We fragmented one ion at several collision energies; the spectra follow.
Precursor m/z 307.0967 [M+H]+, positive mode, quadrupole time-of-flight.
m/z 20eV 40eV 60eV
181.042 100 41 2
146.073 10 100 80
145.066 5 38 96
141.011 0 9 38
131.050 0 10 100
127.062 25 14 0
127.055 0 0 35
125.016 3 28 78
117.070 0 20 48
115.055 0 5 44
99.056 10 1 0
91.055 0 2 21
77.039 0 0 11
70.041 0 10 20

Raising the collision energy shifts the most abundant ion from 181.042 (C10H10ClO+) to 131.050 (C9H7O+).
fragments	181.042 C10H10ClO+; 145.066 C10H9O+; 141.011 C7H6ClO+; 131.050 C9H7O+; 127.062 C4H7N4O+; 127.055 C10H7+; 125.016 C7H6Cl+; 117.070 C9H9+
formula	C14H15ClN4O2
smiles	c12cccc(Cl)c1OCCCC2NC(=O)Cn1ccnn1
